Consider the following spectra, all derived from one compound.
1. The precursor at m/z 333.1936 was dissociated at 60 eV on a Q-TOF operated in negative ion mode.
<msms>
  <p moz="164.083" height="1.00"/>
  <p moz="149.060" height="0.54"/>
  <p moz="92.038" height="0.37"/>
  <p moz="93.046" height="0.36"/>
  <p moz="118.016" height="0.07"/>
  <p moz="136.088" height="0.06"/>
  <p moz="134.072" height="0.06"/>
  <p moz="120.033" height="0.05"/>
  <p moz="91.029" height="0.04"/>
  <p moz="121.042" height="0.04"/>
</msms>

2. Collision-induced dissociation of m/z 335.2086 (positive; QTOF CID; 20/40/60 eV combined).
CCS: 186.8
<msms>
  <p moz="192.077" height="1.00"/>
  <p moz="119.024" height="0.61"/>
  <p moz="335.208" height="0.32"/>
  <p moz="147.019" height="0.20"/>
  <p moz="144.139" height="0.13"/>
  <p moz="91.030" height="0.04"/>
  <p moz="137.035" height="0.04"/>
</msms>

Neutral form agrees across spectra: 334.2009 from 333.1936 as [M-H]-; 334.2013 from 335.2086 as [M+H]+.
Q: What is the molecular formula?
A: C17H26N4O3
Q: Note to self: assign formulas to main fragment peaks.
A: from the [M+H]+ precursor, 192.077 C9H10N3O2+, 147.019 C7H3N2O2+, 144.139 C8H18NO+, 119.024 C6H3N2O+, 91.030 C5H3N2+
Q: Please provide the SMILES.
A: CC(C)CC1COCCN1C(=O)Nc1ccnc(C(=O)N(C)C)c1
Q: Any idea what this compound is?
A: N-[2-(dimethylcarbamoyl)pyridin-4-yl]-3-(2-methylpropyl)morpholine-4-carboxamide
